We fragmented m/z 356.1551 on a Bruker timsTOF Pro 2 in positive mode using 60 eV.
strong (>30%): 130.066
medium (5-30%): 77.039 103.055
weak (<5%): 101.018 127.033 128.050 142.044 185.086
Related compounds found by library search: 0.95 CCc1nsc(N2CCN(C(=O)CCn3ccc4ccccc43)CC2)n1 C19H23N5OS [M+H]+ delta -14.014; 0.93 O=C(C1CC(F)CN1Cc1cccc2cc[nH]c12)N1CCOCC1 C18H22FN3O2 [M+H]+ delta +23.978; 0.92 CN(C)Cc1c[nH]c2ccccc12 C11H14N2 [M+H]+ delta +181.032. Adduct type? [M+H]+. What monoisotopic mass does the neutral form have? 355.1467. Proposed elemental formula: C18H21N5OS. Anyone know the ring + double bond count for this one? 11. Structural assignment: C1CN(C(=O)CCn2ccc3ccccc32)CCN1c1nc(C)ns1.
